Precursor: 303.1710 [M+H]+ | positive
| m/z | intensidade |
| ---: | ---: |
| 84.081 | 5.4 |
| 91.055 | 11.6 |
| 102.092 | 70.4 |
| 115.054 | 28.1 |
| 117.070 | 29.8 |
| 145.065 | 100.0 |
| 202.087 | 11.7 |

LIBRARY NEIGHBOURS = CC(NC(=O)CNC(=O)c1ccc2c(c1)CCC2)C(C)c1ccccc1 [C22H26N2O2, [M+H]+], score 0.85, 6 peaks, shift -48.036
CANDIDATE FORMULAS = C17H22N2O3 (+2.3 ppm), C15H24F2N2S (+3.0 ppm), C15H27O4P (-3.2 ppm), C12H23ClN6O (+5.1 ppm), C10H19FN8O2 (+7.4 ppm); 21 CHNOPSFCl formulas within 10 ppm
FORMULA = C17H22N2O3
FRAGMENTS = 202.087 C12H12NO2+; 145.065 C10H9O+; 117.070 C9H9+; 115.054 C9H7+; 102.092 C5H12NO+; 91.055 C7H7+; 84.081 C5H10N+
GROUPS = amide; alcohol; benzene ring; pyrrolidine
SMILES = O=C(NCC(=O)N1CCC(CO)C1)c1ccc2c(c1)CCC2
INSTRUMENT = Bruker timsTOF Pro 2
COLLISION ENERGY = 20/40/60 eV combined
CCS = 246.2
